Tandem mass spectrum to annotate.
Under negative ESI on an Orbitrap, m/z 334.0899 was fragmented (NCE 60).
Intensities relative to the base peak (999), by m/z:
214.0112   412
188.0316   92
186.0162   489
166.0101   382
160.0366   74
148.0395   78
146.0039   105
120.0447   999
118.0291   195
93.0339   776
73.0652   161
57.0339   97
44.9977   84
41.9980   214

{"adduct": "[M+HCOO]-", "neutral_mass": "289.0926", "precursor_ion": "C14H15F3NO5-", "fragments": "166.0101 C8H2F2NO-, 120.0447 C7H6NO-, 41.9980 CNO-", "diagnostic_ions": "41.9980 = cyanate", "formula": "C13H14F3NO3", "rdbe": "6", "groups": "aldehyde; carbamate; benzene ring; trifluoromethyl", "smiles": "c1c(C=O)cc(C(F)(F)F)cc1NC(=O)OC(C)(C)C"}
